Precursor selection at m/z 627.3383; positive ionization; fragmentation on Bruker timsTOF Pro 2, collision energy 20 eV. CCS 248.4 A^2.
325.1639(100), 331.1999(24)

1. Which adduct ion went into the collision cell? [2M+Na]+
2. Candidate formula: C16H22N4O2
